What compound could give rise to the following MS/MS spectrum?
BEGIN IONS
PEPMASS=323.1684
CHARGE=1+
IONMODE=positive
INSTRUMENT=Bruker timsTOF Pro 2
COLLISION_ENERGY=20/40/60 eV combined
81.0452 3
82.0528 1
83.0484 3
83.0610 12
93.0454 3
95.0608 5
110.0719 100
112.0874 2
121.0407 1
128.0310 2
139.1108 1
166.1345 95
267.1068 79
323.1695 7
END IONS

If [M+H]+ is correct, the neutral compound is 323.1684 - 1.0073 = 322.1611 Da.
Accurate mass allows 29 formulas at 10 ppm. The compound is C16H20F2N4O (+1.9 ppm, 8 rings plus double bonds).
Fragment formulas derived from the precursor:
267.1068 C12H13F2N4O+, loss of butene (C4H8)
95.0608 C5H7N2+, loss of C11H14F2N2O
Spectrum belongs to 2-[(1-tert-butyl-1H-pyrazol-4-yl)amino]-N-(2,4-difluorophenyl)propanamide (C16H20F2N4O); structure given as CC(Nc1cnn(C(C)(C)C)c1)C(=O)Nc1ccc(F)cc1F.
